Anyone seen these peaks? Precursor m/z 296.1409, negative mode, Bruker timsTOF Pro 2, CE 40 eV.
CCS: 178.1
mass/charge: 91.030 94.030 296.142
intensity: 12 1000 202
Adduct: [M-H]-
Formulas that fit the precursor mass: C10H19N9S (-0.8 ppm), C17H19N3O2 (+1.5 ppm), C12H20ClN7 (+4.4 ppm), C11H21F2N3O4 (-6.2 ppm), C13H25ClFNO3 (-8.5 ppm); 23 CHNOPSFCl formulas within 10 ppm
State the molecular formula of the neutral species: C17H19N3O2
Exercise: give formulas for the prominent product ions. 94.030 C5H4NO-
Q: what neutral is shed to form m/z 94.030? C12H14N2O
Which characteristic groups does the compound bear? amide, aniline nitrogen, benzene ring, pyridine, pyrrolidine
Canonical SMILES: O=C(NCC1CCN(c2ccccc2)C1)c1cccnc1O
